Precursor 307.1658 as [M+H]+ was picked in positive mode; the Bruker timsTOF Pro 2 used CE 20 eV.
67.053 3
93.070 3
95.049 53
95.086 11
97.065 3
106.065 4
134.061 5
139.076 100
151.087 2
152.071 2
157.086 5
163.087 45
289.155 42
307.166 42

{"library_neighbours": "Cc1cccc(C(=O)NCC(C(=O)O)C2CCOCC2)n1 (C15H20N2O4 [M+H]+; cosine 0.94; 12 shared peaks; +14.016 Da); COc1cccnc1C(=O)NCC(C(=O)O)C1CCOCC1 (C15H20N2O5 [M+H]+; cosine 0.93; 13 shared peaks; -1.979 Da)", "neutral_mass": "306.1580", "formula": "C16H22N2O4", "precursor_ion": "C16H23N2O4+", "fragments": "289.155 C16H21N2O3+, 163.087 C9H11N2O+, 157.086 C8H13O3+, 139.076 C8H11O2+, 134.061 C8H8NO+, 106.065 C7H8N+, 95.086 C7H11+, 95.049 C6H7O+", "smiles": "CCc1cccnc1C(=O)NCC(C(=O)O)C1CCOCC1"}
